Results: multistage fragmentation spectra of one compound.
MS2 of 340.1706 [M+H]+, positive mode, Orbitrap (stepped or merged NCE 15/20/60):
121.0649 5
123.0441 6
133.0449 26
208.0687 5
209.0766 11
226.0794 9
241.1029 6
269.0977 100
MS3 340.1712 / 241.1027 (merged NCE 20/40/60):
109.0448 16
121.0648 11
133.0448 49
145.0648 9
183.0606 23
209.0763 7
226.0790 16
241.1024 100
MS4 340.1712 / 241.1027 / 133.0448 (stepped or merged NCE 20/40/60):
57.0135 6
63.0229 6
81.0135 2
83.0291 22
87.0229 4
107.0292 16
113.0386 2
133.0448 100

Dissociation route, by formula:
C21H23FNO2+, minus C5H9NO gives C16H14FO+, minus C7H8O gives C9H6F+
Question: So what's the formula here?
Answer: C21H22FNO2
Question: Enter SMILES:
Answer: COc1ccc2c(c1)C(c1ccc(F)cc1)=C(CN1CCCC1)CO2
